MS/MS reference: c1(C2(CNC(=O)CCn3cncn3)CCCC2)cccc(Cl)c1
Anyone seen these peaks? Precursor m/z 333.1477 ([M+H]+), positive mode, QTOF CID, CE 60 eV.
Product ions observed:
30-100%: 125.0156 [C7H6Cl+]
5-30%: 89.0390 [C7H5+], 115.0549 [C9H7+], 116.0621 [C9H8+], 151.0317 [C9H8Cl+]
0-5%: 79.0544 [C6H7+], 81.0705 [C6H9+], 99.0000
